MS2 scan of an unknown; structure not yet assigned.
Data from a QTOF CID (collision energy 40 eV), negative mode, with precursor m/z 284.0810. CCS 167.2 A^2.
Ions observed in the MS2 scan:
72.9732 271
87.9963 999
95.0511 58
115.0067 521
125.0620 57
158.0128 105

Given [M-H]-, one obtains M = 284.0810 + 1.0073 = 285.0883 Da.
Formula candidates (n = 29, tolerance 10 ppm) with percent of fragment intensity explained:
C12H16ClN3O3 +0.9 ppm, 100%
C11H16N3O4P +1.5 ppm, 100%
C8H17FN3O5P -2.5 ppm, 100%
C9H17ClFN3O4 -3.1 ppm, 95%
C10H15ClF3N3O +9.5 ppm, 97%
Fragments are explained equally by C12H16ClN3O3 and C11H16N3O4P; identified formula C12H16ClN3O3 (+0.9 ppm, RDBE 6).
Major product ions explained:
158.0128 C5H5ClN3O-, loss of C7H10O2
125.0620 C7H9O2-, loss of C5H6ClN3O
115.0067 C4H4ClN2-, loss of C8H11NO3
95.0511 C6H7O-, loss of C6H8ClN3O2
Each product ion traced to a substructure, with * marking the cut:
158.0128 *NC(=O)c1c(Cl)cnn1C
125.0620 *CC(CC1CC1)C(=O)O
115.0067 *c1c(Cl)cnn1C
95.0511 *C(=O)C(*)CC1CC1
The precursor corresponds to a C12H16ClN3O3 species with structure O=C(NCC(CC1CC1)C(=O)O)c1c(Cl)cnn1C.
